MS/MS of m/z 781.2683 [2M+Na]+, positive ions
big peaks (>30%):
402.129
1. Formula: C18H25N3O2S2
2. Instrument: Bruker timsTOF Pro 2
3. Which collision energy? 20 eV
4. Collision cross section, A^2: 275.3
